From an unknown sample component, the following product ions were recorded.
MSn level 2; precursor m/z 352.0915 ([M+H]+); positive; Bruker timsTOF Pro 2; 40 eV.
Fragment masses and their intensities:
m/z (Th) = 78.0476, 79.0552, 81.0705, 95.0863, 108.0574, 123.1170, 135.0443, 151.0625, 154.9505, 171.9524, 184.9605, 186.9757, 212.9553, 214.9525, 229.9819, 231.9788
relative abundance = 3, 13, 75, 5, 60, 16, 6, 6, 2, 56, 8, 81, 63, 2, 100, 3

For [M+H]+ the neutral molecule weighs 352.0915 - 1.0073 = 351.0842.
The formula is C17H22BrNO2 (+2.4 ppm, RDBE 7).
Annotated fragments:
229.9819 C8H9BrNO2+, loss of C9H14
212.9553 C8H6BrO2+, loss of C9H17N
186.9757 C7H8BrO+, loss of C10H15NO
108.0574 C7H8O+, loss of C10H15BrNO
81.0705 C6H9+, loss of C11H14BrNO2
Identified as N-(1-{bicyclo[2.2.1]heptan-2-yl}ethyl)-2-bromo-5-methoxybenzamide (C17H22BrNO2); SMILES: COc1ccc(Br)c(C(=O)NC(C)C2CC3CCC2C3)c1
